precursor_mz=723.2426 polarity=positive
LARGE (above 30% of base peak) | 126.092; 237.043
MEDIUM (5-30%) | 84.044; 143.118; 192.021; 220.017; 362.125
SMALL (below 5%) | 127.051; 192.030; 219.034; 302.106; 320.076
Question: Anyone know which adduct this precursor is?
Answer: [2M+H]+
Question: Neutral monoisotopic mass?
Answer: 361.1193
Question: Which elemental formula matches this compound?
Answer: C18H20ClN3O3
Question: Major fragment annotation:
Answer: 237.043 C11H10ClN2O2+; 220.017 C11H7ClNO2+; 192.021 C10H7ClNO+; 126.092 C7H12NO+; 84.044 C4H6NO+
Question: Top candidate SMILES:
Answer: C1C(NC(=O)Cc2coc(-c3ccc(Cl)cc3)n2)CC(=O)N1C(C)C
Question: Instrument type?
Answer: Bruker timsTOF Pro 2
Question: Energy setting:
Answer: 60 eV
Question: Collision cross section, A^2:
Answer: 264.8
